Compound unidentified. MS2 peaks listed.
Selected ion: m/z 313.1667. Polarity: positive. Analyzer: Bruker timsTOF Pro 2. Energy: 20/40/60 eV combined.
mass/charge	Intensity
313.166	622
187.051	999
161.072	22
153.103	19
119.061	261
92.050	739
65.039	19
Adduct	[M+H]+
Formula	C17H20N4O2
Name	3-{3,9-diazabicyclo[4.2.1]nonane-9-carbonyl}-8-methyl-4H-pyrido[1,2-a]pyrimidin-4-one
Smiles	Cc1ccn2c(=O)c(C(=O)N3C4CCNCC3CC4)cnc2c1
